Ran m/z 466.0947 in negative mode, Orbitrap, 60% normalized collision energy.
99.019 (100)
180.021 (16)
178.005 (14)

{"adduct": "[M+Cl]-", "formula": "C21H22ClN3O5", "smiles": "O=C(CNC(=O)OCc1ccccc1)NCCN1Cc2cc(Cl)ccc2OCC1=O"}
